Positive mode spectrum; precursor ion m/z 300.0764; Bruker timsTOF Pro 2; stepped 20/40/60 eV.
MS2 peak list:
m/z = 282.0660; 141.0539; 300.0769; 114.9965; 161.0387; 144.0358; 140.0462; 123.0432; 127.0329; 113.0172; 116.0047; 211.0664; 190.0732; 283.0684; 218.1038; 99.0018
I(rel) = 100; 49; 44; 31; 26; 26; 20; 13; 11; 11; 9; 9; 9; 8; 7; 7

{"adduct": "[M+H]+", "formula": "C10H13N5O4S", "smiles": "CCn1nccc1S(=O)(=O)Nc1cnn(C)c1C(=O)O"}
